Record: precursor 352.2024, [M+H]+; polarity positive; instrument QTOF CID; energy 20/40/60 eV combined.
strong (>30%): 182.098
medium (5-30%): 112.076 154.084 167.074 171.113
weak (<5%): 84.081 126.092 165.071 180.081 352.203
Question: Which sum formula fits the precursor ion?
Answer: C21H26N3O2+
Question: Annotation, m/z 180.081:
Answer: C13H10N+
Question: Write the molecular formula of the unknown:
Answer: C21H25N3O2
Question: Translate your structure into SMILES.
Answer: C1CCN(C(C)=O)CC1C(=O)NC(C)c1ccc(-c2cccnc2)cc1
Question: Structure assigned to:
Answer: 1-acetyl-N-{1-[4-(pyridin-3-yl)phenyl]ethyl}piperidine-3-carboxamide
